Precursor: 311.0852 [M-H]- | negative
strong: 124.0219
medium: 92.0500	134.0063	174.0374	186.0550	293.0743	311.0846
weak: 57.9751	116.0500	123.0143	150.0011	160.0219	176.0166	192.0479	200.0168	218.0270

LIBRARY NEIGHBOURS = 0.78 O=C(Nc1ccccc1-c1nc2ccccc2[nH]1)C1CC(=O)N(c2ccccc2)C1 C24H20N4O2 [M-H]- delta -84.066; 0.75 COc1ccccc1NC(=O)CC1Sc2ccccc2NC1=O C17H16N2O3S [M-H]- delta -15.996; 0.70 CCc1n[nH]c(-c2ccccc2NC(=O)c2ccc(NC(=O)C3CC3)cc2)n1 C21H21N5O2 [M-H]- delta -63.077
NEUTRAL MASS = 312.0932
FORMULA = C17H16N2O2S
PRECURSOR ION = C17H15N2O2S-
FRAGMENTS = 293.0743 C17H13N2OS-, 186.0550 C11H8NO2-, 174.0374 C10H8NS-, 134.0063 C7H4NS-, 124.0219 C6H6NS-
GROUPS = amide; lactam; thioether; benzene ring
SMILES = O=C(CC1CSc2ccccc2NC1=O)Nc1ccccc1
NAME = 2-(4-oxo-2,3,4,5-tetrahydro-1,5-benzothiazepin-3-yl)-N-phenylacetamide
INSTRUMENT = Orbitrap ID-X
COLLISION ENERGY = merged NCE 20/30/60
